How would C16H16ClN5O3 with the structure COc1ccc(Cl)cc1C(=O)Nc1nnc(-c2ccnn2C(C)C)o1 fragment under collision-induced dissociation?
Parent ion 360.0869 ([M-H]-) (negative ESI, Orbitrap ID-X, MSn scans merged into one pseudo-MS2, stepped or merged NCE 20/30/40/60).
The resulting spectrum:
67.030,41(C3H3N2-) 79.030,11 122.988,46(C6H2ClN-) 135.031,30(C5H3N4O-) 177.077,74(C8H9N4O-) 193.988,17 209.011,100 360.085,15(C16H15ClN5O3-)
